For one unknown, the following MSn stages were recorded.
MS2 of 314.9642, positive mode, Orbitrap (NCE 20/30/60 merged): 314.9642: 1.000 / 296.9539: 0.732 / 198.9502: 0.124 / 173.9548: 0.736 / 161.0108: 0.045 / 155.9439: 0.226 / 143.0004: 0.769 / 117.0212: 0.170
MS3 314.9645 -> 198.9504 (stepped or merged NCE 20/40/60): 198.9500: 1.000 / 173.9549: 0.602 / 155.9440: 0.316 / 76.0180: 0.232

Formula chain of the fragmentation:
C10H9BrClN4O+ -(C4H5ClN2)-> C6H4BrN2O+
1. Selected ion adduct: [M+H]+
2. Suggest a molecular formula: C10H8BrClN4O
3. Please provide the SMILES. Cn1ncc(Cl)c1C(=O)Nc1ccc(Br)cn1
4. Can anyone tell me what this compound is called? N-(5-bromo-2-pyridinyl)-4-chloro-1-methyl-1H-pyrazole-5-carboxamide
